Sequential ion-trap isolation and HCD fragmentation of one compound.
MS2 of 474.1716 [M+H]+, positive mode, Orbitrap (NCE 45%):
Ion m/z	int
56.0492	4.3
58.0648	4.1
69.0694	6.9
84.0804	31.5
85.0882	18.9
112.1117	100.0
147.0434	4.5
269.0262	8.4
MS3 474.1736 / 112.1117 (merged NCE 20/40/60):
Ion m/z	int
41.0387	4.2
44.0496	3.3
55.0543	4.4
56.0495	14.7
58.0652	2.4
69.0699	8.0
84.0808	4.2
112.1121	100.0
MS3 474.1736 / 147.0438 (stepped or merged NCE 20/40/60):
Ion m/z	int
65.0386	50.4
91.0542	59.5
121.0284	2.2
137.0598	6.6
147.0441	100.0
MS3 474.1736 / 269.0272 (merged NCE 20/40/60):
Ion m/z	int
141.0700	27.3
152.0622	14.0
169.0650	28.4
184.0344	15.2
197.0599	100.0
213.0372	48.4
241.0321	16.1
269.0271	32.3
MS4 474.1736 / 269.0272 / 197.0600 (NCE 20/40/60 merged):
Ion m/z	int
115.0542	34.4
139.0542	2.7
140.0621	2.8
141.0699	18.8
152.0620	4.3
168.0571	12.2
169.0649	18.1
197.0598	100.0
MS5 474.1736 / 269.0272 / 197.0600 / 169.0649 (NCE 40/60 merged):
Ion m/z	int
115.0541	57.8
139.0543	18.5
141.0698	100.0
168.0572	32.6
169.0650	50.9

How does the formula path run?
C28H28NO4S+, minus C21H14O4S gives C7H14N+
C28H28NO4S+, minus C19H21NO2S gives C9H7O2+
C28H28NO4S+, minus C13H19NO gives C15H9O3S+
Question: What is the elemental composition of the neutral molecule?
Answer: C28H27NO4S
Question: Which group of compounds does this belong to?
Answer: Organic oxygen compounds > Organooxygen compounds > Carbonyl compounds
Question: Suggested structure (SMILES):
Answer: O=C(c1ccc(OCCN2CCCCC2)cc1)c1c(-c2ccc(O)cc2)sc2cc(O)ccc12
Question: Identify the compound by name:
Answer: raloxifene
